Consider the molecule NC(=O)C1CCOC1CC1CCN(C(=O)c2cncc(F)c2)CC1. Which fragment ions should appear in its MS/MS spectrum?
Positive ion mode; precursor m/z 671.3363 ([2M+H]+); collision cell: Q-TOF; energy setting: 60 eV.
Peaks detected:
319.146	100
291.150	3
251.117	4
205.078	6
195.150	5
194.118	4
178.124	5
